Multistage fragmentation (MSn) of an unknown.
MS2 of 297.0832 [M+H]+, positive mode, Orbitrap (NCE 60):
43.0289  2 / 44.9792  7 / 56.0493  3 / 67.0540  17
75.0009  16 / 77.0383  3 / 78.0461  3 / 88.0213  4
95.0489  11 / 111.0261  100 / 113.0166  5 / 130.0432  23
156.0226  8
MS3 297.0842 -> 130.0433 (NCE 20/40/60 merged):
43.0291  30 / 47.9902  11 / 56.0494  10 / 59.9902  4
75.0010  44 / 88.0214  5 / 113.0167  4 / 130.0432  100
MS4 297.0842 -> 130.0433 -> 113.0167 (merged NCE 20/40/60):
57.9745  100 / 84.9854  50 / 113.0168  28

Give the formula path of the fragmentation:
C12H17N4OS2+ -(C8H9NOS)-> C4H8N3S+ -(H3N)-> C4H5N2S+
Top-ranked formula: C12H16N4OS2
Propose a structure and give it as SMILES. CCc1nnc(NC(=O)N(C)C(C)c2cccs2)s1
